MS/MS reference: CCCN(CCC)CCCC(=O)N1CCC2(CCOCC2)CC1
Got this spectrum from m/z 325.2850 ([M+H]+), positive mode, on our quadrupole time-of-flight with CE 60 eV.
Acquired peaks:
67.0545=12
79.0545=11
81.0702=19
91.0544=7
93.0700=18
95.0858=17
98.0603=11
109.1015=9
110.0965=10
140.1079=8
152.1074=8
224.1649=100
CCS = 187.9
